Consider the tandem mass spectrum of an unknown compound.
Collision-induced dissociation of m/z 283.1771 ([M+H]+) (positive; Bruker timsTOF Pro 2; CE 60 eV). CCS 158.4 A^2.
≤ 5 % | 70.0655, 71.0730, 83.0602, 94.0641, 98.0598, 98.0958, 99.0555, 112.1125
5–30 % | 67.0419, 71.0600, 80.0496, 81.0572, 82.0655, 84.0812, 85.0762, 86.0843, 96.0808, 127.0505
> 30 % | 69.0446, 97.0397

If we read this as [M+H]+, the neutral should be 283.1771 - 1.0073 = 282.1698 Da.
Accurate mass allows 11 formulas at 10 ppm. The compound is C13H22N4O3 (+2.2 ppm, 5 rings plus double bonds).
Subformula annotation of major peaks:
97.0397 C4H5N2O+, loss of C9H18N2O2
96.0808 C6H10N+, loss of C7H13N3O3
85.0762 C4H9N2+, loss of C9H14N2O3
82.0655 C5H8N+, loss of C8H15N3O3
69.0446 C3H5N2+, loss of C10H18N2O3
Hence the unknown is Cc1noc(COCC(=O)N2CC(C)C(N(C)C)C2)n1, corresponding to C13H22N4O3.
